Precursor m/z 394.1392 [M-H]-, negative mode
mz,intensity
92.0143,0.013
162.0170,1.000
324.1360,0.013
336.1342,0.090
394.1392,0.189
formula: C19H20F3N3O3
fragments: 336.1342 C19H18N3O3-; 162.0170 C6H3F3NO-
groups: amide; benzene ring; pyridine; trifluoromethyl
smiles: CCN(CC)C(=O)c1ccc(NC(=O)COc2cccc(C(F)(F)F)n2)cc1
instrument: Bruker timsTOF Pro 2
collision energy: 20/40/60 eV combined
ccs: 200.4
